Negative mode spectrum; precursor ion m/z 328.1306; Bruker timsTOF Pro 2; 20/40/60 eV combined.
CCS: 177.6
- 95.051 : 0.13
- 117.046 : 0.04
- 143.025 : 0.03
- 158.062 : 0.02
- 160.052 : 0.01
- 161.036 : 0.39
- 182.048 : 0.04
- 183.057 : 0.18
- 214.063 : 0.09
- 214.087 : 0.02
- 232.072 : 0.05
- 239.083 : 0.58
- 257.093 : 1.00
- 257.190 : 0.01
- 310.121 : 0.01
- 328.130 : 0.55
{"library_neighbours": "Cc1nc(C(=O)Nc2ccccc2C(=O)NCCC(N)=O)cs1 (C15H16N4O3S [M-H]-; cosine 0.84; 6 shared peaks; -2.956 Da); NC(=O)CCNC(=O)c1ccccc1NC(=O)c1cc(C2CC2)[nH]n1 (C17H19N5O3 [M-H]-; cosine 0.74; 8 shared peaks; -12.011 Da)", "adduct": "[M-H]-", "formula": "C17H19N3O4", "fragments": "257.093 C14H13N2O3-; 239.083 C14H11N2O2-; 161.036 C8H5N2O2-", "rdbe": "10", "groups": "amide, benzene ring, furan", "smiles": "CCc1ccc(C(=O)Nc2ccccc2C(=O)NCCC(N)=O)o1", "name": "N-{2-[(2-carbamoylethyl)carbamoyl]phenyl}-5-ethylfuran-2-carboxamide"}
